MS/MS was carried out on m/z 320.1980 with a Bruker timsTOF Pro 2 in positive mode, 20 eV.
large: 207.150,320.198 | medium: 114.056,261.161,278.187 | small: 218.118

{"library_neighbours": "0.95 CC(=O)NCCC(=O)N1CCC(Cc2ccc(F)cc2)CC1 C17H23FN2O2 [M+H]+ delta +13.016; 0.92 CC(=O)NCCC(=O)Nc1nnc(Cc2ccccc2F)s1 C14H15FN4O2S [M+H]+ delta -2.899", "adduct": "[M+H]+", "formula": "C17H25N3O3", "smiles": "CCOc1ccccc1N1CCN(C(=O)CCNC(C)=O)CC1"}
